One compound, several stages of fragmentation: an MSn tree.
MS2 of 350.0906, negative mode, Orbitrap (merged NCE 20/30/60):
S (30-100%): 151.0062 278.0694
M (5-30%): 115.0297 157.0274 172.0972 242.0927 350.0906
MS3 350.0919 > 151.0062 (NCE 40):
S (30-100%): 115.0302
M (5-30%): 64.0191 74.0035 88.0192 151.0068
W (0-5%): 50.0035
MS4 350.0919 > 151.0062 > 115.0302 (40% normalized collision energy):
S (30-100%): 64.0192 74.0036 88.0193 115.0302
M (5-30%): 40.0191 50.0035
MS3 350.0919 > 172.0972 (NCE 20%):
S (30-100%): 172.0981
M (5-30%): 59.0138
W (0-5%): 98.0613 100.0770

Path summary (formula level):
C16H17ClN3O4- -(C9H13NO4)-> C7H4ClN2- -(ClH)-> C7H3N2-
C16H17ClN3O4- -(C8H3ClN2O)-> C8H14NO3-
{"adduct": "[M-H]-", "formula": "C16H18ClN3O4", "smiles": "O=C(O)CCN(CC1CCCO1)C(=O)c1cnn2cccc(Cl)c12"}
